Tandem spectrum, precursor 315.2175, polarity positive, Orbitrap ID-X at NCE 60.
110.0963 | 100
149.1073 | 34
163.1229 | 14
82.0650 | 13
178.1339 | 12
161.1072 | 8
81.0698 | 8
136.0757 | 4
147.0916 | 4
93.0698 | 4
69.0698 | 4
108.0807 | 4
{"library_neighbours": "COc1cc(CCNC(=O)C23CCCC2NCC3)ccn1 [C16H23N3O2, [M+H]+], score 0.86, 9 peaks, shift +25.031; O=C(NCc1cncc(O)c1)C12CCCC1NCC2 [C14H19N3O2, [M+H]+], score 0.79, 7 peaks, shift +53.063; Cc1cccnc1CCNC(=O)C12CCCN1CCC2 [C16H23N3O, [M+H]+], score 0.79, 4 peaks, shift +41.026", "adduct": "[M+H]+", "formula": "C18H26N4O", "fragments": "163.1229 C10H15N2+; 149.1073 C9H13N2+; 110.0963 C7H12N+", "smiles": "CN(C)c1nccc2c1CN(C(=O)C13CCCC1NCC3)CC2"}
